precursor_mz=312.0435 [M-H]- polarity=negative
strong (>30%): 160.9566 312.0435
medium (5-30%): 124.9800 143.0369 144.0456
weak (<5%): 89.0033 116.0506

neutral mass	313.0506
formula	C17H12ClNO3
precursor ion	C17H11ClNO3-
smiles	O=C(OCc1ccc(Cl)cc1)c1cc(=O)[nH]c2ccccc12
instrument	Orbitrap ID-X, MSn scans merged into one pseudo-MS2
collision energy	merged NCE 20/40/45/60
